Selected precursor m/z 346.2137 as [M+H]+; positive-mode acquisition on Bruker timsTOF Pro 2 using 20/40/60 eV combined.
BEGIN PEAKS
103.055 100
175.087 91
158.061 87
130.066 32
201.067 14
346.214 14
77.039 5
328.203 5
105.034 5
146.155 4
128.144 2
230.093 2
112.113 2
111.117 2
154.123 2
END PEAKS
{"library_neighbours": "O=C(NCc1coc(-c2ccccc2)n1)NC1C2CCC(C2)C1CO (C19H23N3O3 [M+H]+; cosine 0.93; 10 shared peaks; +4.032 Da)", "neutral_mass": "345.2052", "formula": "C19H27N3O3", "fragments": "175.087 C10H11N2O+; 158.061 C10H8NO+; 130.066 C9H8N+", "diagnostic_ions": "77.039 = phenyl", "smiles": "CC(C)C(O)C(C)(C)CNC(=O)NCc1coc(-c2ccccc2)n1", "name": "3-(3-hydroxy-2,2,4-trimethylpentyl)-1-[(2-phenyl-1,3-oxazol-4-yl)methyl]urea"}
